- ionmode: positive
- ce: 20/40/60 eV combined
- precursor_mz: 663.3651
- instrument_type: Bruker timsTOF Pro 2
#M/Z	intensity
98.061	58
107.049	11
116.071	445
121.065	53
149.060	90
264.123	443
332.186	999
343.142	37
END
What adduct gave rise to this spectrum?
[2M+H]+
What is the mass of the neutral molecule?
331.1784
Proposed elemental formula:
C19H25NO4
What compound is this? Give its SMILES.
O=C(O)C1CCN(C(=O)CCc2cccc(OC3CCCC3)c2)C1
